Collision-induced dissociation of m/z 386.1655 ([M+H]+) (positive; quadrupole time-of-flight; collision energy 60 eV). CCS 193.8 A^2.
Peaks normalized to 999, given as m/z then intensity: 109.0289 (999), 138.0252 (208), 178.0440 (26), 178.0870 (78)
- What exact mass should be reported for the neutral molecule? 385.1572
- Calculated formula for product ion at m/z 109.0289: C6H5O2+
- Which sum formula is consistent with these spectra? C19H23N5O2S
- From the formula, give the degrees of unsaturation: 11
- What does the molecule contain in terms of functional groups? amide; tertiary amine; piperidine; furan; pyrazole; thiazole
- Molecular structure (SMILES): Cc1occc1C(=O)NC1CCN(Cc2nc(-c3cnn(C)c3)cs2)CC1
- Compound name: 2-methyl-N-(1-{[4-(1-methyl-1H-pyrazol-4-yl)-1,3-thiazol-2-yl]methyl}piperidin-4-yl)furan-3-carboxamide
